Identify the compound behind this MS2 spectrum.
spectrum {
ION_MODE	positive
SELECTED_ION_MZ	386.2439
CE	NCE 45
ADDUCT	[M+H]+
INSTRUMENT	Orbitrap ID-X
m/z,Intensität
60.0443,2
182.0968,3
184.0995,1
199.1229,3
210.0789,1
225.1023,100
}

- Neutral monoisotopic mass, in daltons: 385.2365
- Ion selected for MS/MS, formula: C22H32N3O3+
- What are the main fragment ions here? 225.1023 C14H13N2O+; 199.1229 C13H15N2+
- Peak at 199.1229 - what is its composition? C13H15N2+
- Interpret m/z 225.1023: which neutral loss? C8H19NO2
- Provide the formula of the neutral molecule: C22H31N3O3
- How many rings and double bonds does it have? 9
- Substructures: alcohol; urea; benzene ring; pyridine
- Proposed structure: c1(-c2ccc(C(C)NC(=O)NC(CO)CC(O)C(C)(C)C)cc2)ccncc1
